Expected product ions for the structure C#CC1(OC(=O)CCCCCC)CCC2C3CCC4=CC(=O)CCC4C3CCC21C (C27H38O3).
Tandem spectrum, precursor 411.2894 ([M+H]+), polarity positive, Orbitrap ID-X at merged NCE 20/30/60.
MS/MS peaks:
m/z & INTENSITY & annotation \\
85.101 & 100.0 & C6H13+ \\
91.054 & 92.3 & C7H7+ \\
281.191 & 92.3 & C20H25O+ \\
109.065 & 88.2 & C7H9O+ \\
411.291 & 86.5 & C27H39O3+ \\
113.096 & 62.6 & C7H13O+ \\
119.085 & 61.4 & C9H11+ \\
145.101 & 49.5 & C11H13+ \\
